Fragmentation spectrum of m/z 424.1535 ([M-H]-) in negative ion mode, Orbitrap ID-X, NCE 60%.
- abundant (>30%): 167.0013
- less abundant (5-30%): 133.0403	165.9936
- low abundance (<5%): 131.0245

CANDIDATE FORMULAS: C16H31ClF3NO4S (-1.6 ppm), C22H24ClN5O2 (-2.5 ppm), C17H26F3N3O4S (+2.7 ppm), C18H19F4N7O (+4.8 ppm); 83 CHNOPSFCl formulas within 5 ppm
FORMULA: C22H24ClN5O2
SMILES: O=c1[nH]c2ccccc2n1CCCN1CCC(n2c(=O)[nH]c3cc(Cl)ccc32)CC1
NAME: domperidone
